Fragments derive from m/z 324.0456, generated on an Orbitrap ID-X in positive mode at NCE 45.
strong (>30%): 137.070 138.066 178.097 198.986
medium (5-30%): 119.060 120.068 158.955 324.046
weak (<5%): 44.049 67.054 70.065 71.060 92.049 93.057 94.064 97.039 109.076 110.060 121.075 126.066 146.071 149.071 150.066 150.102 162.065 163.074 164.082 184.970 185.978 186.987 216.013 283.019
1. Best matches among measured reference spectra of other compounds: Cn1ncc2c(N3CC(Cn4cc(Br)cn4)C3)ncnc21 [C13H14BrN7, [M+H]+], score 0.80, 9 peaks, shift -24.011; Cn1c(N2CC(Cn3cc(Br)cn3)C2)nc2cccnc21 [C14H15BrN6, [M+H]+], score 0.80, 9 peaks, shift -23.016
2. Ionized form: [M+H]+
3. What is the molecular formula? C12H14BrN5O
4. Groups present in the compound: methoxy; pyrazole; pyrimidine; aryl bromide
5. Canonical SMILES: COc1cc(N2CC(Cn3cc(Br)cn3)C2)ncn1
